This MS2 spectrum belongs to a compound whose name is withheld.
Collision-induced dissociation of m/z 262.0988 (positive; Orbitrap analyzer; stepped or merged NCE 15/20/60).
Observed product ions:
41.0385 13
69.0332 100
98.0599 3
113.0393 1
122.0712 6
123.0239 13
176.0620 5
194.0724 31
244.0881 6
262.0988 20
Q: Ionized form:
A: [M+H]+
Q: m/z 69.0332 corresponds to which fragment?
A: C4H5O+
Q: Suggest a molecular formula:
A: C13H12FN3O2
Q: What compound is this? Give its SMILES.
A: o1nc(CNC(=O)C2CC2)nc1-c1ccc(F)cc1
Q: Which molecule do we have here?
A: N-{[5-(4-fluorophenyl)-1,2,4-oxadiazol-3-yl]methyl}cyclopropanecarboxamide
